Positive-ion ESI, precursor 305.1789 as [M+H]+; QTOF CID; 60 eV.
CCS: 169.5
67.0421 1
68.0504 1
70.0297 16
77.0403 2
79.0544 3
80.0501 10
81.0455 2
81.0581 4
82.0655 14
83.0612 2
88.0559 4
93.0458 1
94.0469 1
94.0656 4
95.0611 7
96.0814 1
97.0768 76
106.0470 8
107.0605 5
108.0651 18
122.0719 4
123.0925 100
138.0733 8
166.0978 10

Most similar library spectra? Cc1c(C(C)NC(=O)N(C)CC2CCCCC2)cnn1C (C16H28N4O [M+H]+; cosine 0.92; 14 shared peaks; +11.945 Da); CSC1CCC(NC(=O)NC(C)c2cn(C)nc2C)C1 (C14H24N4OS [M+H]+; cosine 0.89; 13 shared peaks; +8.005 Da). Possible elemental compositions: C14H26FN2O2P (+0.1 ppm), C13H22F2N4O2 (+1.8 ppm), C17H30Cl2 (-2.7 ppm), C18H25ClN2 (+3.3 ppm), C11H21F5N4 (+9.8 ppm); 16 CHNOPSFCl formulas within 10 ppm. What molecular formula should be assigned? C13H22F2N4O2. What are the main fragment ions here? 166.0978 C8H12N3O+, 97.0768 C5H9N2+, 70.0297 C3H4NO+. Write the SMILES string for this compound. COCCN(CC(F)F)C(=O)NC(C)c1cn(C)nc1C. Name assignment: 3-(2,2-difluoroethyl)-1-[1-(1,3-dimethyl-1H-pyrazol-4-yl)ethyl]-3-(2-methoxyethyl)urea.
